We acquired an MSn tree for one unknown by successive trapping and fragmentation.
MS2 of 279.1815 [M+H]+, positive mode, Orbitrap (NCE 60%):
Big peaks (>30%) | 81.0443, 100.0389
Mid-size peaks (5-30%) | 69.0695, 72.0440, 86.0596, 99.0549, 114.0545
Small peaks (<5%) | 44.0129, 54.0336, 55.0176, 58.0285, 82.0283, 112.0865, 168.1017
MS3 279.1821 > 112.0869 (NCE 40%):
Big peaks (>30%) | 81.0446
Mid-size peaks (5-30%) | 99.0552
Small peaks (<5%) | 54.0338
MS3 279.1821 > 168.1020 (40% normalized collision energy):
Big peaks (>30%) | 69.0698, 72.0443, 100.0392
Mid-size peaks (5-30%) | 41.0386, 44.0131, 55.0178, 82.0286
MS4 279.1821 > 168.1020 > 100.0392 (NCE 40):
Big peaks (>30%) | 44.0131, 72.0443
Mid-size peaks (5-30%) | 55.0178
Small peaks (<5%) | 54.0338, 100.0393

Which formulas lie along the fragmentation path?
C14H23N4O2+ -(C9H13NO2)-> C5H10N3+
C14H23N4O2+ -(C5H9N3)-> C9H14NO2+ -(C5H8)-> C4H6NO2+
MolecularFormula:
C14H22N4O2
What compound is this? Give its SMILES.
CN(Cc1ccn[nH]1)C(=O)CCC(=O)NC1CCCC1
